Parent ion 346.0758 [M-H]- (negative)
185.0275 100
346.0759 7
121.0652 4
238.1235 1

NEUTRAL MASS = 347.0827
CANDIDATE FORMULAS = C17H17NO5S (+1.0 ppm), C11H19F2NO7S (-5.6 ppm), C11H22ClNO7S (+7.3 ppm); 85 CHNOPSFCl formulas within 10 ppm
FORMULA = C17H17NO5S
FRAGMENTS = 185.0275 C8H9O3S-; 121.0652 C8H9O-
GROUPS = carboxylic acid; methoxy; aniline nitrogen; sulfonamide; benzene ring
SMILES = COCc1ccc(S(=O)(=O)N2c3ccccc3CC2C(=O)O)cc1
INSTRUMENT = Bruker timsTOF Pro 2
COLLISION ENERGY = 20 eV
CCS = 179.8
